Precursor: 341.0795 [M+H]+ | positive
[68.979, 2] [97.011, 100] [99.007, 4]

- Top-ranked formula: C15H17FN2O2S2
- Identify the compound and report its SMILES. O=S(=O)(c1ccc(F)cc1)N1CCN(Cc2ccsc2)CC1
- Which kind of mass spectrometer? Bruker timsTOF Pro 2
- Energy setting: 60 eV
- CCS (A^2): 173.8
